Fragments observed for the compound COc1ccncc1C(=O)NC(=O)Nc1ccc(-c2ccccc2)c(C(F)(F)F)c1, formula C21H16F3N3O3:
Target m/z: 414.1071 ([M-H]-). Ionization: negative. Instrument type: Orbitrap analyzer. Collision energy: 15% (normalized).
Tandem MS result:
S [> 30 %] at m/z 151.051 [C7H7N2O2-].
M [5–30 %] at m/z 414.106 [C21H15F3N3O3-] 236.069 [C13H9F3N-] 382.079 [C20H11F3N3O2-] 371.100 41.998 [CNO-].
W [≤ 5 %] at m/z 362.073 [C20H10F2N3O2-].
